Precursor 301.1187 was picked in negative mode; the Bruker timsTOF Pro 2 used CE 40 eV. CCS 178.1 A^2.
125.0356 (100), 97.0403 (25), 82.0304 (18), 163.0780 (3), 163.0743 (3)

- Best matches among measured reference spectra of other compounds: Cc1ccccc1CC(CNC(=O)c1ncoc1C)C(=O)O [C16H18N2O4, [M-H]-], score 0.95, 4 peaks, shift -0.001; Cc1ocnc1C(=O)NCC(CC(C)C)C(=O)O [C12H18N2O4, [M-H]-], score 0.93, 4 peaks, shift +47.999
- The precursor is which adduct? [M-H]-
- If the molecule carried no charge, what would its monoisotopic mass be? 302.1267
- Possible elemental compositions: C17H19FN2S (+2.2 ppm), C16H18N2O4 (-2.3 ppm), C16H21ClF2O (+3.6 ppm), C7H17F3N8S (+3.6 ppm), C9H24ClN4O3P (-4.9 ppm); 40 CHNOPSFCl formulas within 10 ppm
- Top-ranked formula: C16H18N2O4
- What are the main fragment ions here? 125.0356 C5H5N2O2-; 97.0403 C4H5N2O-; 82.0304 C4H4NO-
- What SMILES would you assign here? C(=O)(NCC(Cc1cccc(C)c1)C(=O)O)c1ncoc1C
- Name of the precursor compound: 3-[(5-methyl-1,3-oxazol-4-yl)formamido]-2-[(3-methylphenyl)methyl]propanoic acid
